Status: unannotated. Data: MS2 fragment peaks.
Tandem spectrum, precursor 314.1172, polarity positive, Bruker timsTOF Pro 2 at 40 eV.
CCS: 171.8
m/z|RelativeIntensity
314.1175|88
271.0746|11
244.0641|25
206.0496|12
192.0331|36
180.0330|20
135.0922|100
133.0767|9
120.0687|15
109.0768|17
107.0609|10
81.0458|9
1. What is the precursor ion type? [M+H]+
2. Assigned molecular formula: C16H16ClN5
3. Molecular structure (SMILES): Clc1cnc2nc(N3CCC(c4ncc[nH]4)CC3)ccc2c1
